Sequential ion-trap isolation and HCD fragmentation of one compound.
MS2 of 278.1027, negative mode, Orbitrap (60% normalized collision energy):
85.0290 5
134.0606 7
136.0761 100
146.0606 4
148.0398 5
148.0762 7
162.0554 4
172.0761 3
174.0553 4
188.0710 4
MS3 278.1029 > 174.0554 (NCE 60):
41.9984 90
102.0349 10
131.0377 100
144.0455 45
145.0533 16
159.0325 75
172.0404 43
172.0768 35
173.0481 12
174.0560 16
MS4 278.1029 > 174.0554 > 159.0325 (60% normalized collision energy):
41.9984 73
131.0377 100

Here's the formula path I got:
C14H16NO5- -(C4H8O3)-> C10H8NO2- -(CH3)-> C9H5NO2-
adduct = [M-H]-
formula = C14H17NO5
smiles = Cc1ccc(NC(=O)C2CCC(C(=O)O)O2)c(C)c1O
